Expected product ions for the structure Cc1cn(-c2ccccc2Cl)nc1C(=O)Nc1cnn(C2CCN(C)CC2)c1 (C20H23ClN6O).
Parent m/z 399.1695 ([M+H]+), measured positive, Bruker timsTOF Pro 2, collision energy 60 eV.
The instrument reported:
         m/z       RA [%]
      70.066           35
      83.074            7
      96.082            8
      98.097          100
     138.011            3
     155.061           13
     184.063            2
     219.033           29
